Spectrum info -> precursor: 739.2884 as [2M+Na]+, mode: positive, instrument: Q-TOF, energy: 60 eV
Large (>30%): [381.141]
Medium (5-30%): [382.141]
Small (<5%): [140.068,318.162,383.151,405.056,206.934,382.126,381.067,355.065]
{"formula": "C17H21F3N2O3", "precursor_ion": "C34H42F6N4NaO6+", "smiles": "Cc1cc(C(F)(F)F)ccc1CNC(=O)CN1CCCCC(O)C1=O"}
